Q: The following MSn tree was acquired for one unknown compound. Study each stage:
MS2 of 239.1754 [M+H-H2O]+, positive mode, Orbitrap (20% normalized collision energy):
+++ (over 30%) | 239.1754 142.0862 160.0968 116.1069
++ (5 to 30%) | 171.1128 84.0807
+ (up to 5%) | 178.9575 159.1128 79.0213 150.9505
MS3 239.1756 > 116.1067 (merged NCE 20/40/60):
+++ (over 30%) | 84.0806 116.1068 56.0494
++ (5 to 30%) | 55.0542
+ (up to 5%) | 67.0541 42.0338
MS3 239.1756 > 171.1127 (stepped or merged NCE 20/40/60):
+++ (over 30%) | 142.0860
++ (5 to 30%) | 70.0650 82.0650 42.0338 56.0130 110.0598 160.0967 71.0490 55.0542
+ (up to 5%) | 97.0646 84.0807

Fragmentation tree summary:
C13H23N2O2+ -(C7H9NO)-> C6H14NO+
C13H23N2O2+ -(C5H8)-> C8H15N2O2+
Question: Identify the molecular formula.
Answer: C13H24N2O3
Question: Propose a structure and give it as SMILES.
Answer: COC1CCCN(C(=O)NCCC2(O)CCC2)C1
